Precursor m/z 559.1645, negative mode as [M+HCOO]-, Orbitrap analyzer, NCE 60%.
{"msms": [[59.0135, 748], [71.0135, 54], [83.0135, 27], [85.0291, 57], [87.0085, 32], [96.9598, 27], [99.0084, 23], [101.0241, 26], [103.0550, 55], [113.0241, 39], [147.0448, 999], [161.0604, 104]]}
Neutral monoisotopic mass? 514.1686
Formulas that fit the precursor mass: C25H24F2N4O6 (-0.2 ppm), C30H33Cl2FS (-0.2 ppm), C20H30N6O6S2 (-1.0 ppm), C23H30O13 (-4.6 ppm); 236 CHNOPSFCl formulas within 5 ppm
Predicted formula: C23H30O13
What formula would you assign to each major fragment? 161.0604 C10H9O2-, 147.0448 C9H7O2-, 59.0135 C2H3O2-
Diagnostic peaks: 113.0241 = hexuronic-acid or hexose ring fragment, 59.0135 = acetate or sugar cross-ring ion
Structural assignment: CC(=O)OC1C(CO)OC(CO)(OC2OC(COC(=O)C=Cc3ccccc3)C(O)C(O)C2O)C1O
